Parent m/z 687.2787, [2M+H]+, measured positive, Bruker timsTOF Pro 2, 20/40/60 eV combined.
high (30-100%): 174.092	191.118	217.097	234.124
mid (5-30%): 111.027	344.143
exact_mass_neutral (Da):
343.1354
Deduce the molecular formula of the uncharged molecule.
C18H21N3O2S
Proposed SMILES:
CC(NC(=O)NCc1cccc(N2CCCC2=O)c1)c1cccs1
What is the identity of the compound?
1-{[3-(2-oxopyrrolidin-1-yl)phenyl]methyl}-3-[1-(thiophen-2-yl)ethyl]urea
